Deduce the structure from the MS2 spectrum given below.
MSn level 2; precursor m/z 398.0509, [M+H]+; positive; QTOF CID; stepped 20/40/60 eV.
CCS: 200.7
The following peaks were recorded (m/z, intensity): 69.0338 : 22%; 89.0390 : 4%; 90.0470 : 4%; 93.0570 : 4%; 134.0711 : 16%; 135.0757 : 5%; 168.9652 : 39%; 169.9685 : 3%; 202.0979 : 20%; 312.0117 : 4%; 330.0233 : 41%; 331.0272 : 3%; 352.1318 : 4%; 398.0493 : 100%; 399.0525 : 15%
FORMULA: C19H16BrN3O2
NAME: 2-(4-bromophenyl)-N-[3-(5-cyclopropyl-1,2,4-oxadiazol-3-yl)phenyl]acetamide
SMILES: O=C(Cc1ccc(Br)cc1)Nc1cccc(-c2noc(C3CC3)n2)c1
